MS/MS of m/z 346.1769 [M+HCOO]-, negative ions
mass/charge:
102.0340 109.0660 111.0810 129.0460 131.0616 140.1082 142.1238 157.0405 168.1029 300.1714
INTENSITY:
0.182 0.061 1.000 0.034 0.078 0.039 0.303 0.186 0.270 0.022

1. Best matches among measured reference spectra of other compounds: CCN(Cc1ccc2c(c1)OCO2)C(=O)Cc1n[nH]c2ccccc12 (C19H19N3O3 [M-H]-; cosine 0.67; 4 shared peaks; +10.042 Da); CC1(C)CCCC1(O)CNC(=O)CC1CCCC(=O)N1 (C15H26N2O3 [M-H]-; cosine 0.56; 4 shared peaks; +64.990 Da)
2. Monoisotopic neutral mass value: 301.1790
3. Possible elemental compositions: C17H23N3O2 (-1.1 ppm), C12H26F3N3S (-4.2 ppm), C11H25F2N3O4 (-8.7 ppm); 16 CHNOPSFCl formulas within 10 ppm
4. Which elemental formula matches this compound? C17H23N3O2
5. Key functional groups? alcohol; nitrile; urea; benzene ring
6. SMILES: CC1(CNC(=O)NCc2cccc(C#N)c2)CCCCC1O
7. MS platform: Bruker timsTOF Pro 2
8. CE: 40 eV
9. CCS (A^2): 186.2
